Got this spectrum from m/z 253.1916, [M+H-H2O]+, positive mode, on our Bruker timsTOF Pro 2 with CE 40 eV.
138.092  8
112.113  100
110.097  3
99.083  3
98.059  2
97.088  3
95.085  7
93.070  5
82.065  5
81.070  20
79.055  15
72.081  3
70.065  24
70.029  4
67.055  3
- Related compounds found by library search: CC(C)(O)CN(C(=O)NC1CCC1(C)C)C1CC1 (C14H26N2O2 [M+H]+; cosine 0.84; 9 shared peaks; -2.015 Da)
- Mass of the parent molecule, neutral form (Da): 270.1943
- Best-fit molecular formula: C14H26N2O3
- SMILES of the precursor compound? CC(C)(O)CN(C(=O)NC1CCCOCC1)C1CC1
- Name: 3-cyclopropyl-3-(2-hydroxy-2-methylpropyl)-1-(oxepan-4-yl)urea
